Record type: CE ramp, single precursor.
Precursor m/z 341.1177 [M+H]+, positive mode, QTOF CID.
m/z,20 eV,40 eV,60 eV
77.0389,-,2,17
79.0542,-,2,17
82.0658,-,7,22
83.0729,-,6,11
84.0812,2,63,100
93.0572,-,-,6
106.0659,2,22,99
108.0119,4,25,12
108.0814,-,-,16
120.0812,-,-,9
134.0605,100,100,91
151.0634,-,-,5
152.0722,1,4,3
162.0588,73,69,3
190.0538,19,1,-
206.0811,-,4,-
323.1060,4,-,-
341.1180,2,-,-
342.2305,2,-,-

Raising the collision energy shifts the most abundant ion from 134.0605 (C8H8NO+) to 84.0812 (C5H10N+).
Determine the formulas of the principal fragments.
190.0538 C7H12NO3S+; 162.0588 C6H12NO2S+; 134.0605 C8H8NO+; 108.0814 C7H10N+; 108.0119 C2H6NO2S+; 106.0659 C7H8N+; 84.0812 C5H10N+; 83.0729 C5H9N+
Deduce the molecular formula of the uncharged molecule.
C15H20N2O5S
Tentative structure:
Cc1cc(NC(=O)C2CCN(S(C)(=O)=O)CC2)ccc1C(=O)O
